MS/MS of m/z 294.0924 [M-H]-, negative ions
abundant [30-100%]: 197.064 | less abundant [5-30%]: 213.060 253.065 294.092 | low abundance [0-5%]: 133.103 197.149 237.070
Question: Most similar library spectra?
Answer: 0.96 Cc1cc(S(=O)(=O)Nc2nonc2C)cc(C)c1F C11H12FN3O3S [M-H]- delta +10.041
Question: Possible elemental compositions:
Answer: C10H18FN3O4S (-1.8 ppm), C13H17N3O3S (+2.1 ppm), C11H19F2N3S2 (+2.8 ppm); 34 CHNOPSFCl formulas within 10 ppm
Question: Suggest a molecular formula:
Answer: C13H17N3O3S
Question: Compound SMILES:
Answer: CCc1ccc(S(=O)(=O)Nc2nonc2C)cc1CC
Question: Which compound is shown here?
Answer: 3,4-diethyl-N-(4-methyl-1,2,5-oxadiazol-3-yl)benzene-1-sulfonamide
Question: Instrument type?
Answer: Bruker timsTOF Pro 2
Question: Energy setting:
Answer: 20 eV
Question: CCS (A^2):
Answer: 170.3
